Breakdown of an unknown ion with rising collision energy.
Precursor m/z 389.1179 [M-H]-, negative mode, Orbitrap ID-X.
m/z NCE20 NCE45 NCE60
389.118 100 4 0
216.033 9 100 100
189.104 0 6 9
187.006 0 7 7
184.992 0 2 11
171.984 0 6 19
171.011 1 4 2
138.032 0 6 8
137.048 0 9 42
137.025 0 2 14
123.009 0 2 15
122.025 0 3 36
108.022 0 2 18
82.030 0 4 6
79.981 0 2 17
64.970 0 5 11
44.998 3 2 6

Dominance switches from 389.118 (C19H21N2O5S-) to 216.033 (C8H10NO4S-) across the collision energy range.
Q: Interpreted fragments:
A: 216.033 C8H10NO4S-, 184.992 C7H5O4S-, 79.981 H2NO2S-, 64.970 HO2S-
Q: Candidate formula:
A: C19H22N2O5S
Q: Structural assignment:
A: COc1ccc(OC)c(S(=O)(=O)NCC2CC(=O)N(c3ccccc3)C2)c1
